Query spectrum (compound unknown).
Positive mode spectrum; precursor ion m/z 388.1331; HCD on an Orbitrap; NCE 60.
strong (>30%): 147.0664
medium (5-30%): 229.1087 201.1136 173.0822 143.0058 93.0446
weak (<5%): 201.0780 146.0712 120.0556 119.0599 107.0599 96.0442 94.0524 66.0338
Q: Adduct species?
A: [M+H]+
Q: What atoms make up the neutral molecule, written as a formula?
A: C19H19ClFN5O
Q: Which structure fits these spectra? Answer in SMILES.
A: O=C(NCc1ccc(F)c(Cl)c1)C1CCN(c2nnc3ccccn23)CC1
Q: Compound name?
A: N-[(3-CHLORO-4-FLUOROPHENYL)METHYL]-1-{[1,2,4]TRIAZOLO[4,3-A]PYRIDIN-3-YL}PIPERIDINE-4-CARBOXAMIDE
